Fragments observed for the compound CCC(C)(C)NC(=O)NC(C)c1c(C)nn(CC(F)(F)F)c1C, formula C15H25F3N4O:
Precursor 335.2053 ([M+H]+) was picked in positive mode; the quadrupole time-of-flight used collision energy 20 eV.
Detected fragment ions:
179.0797 <394> [C7H10F3N2+]
205.0954 <563> [C9H12F3N2+]
248.1016 <158> [C10H13F3N3O+]
335.2061 <999> [C15H26F3N4O+]
Collision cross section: 179.3
